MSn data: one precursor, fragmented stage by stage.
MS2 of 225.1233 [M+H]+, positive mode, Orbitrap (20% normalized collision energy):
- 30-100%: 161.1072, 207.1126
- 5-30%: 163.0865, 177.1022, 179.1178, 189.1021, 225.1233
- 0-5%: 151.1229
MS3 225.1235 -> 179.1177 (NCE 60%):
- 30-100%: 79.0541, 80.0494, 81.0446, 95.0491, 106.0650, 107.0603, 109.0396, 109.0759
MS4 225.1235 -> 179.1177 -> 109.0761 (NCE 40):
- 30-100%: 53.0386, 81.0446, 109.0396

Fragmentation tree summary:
C11H17N2O3+ -(CH2O2)-> C10H15N2O+ -(C4H6O)-> C6H9N2+
Chemical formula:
C11H16N2O3
What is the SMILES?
CCn1cc(C(=O)O)c(C2CCOCC2)n1
